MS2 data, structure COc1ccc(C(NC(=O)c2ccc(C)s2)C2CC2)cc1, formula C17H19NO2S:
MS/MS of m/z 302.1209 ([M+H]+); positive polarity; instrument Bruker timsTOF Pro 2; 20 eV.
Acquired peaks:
73.066 : 0.10
125.006 : 1.00 C6H5OS+
135.043 : 0.05
145.125 : 0.04
161.097 : 0.20 C11H13O+
161.100 : 0.14
163.103 : 0.05
302.126 : 0.04 C17H20NO2S+
Collision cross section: 172.8
